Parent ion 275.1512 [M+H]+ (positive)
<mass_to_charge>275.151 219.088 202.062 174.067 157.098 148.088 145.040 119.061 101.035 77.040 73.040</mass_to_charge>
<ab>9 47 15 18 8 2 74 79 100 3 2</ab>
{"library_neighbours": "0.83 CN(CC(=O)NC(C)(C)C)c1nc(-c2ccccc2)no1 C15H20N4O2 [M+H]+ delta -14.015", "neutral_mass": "274.1430", "formula": "C14H18N4O2", "fragments": "219.088 C10H11N4O2+; 202.062 C10H8N3O2+; 174.067 C9H8N3O+; 145.040 C8H5N2O+; 119.061 C7H7N2+", "smiles": "c1(-c2noc(NCC(=O)NC(C)(C)C)n2)ccccc1", "instrument": "Bruker timsTOF Pro 2", "collision_energy": "20 eV", "ccs": "167.8"}
